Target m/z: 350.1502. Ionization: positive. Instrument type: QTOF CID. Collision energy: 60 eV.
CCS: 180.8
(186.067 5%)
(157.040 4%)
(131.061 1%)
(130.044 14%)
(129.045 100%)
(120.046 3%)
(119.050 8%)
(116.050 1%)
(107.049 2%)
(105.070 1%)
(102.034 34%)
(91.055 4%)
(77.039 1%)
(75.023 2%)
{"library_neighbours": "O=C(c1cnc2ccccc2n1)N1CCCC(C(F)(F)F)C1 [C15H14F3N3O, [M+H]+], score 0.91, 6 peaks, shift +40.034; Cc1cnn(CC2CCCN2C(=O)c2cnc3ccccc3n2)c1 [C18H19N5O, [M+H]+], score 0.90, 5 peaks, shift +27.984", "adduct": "[M+H]+", "candidate_formulas": "C20H19N3O3 (+0.8 ppm), C15H20ClN7O (+3.3 ppm), C10H17F6N7 (-5.8 ppm), C16H25ClFNO4 (-7.7 ppm), C12H20FN5O6 (+9.1 ppm); 65 CHNOPSFCl formulas within 10 ppm", "formula": "C20H19N3O3", "fragments": "129.045 C8H5N2+; 119.050 C8H7O+; 102.034 C7H4N+", "smiles": "O=C(c1nncc2ccccc12)N1CC2(CCOCC2)C1c1ccco1", "name": "1-[1-(furan-2-yl)-7-oxa-2-azaspiro[3.5]nonane-2-carbonyl]phthalazine"}
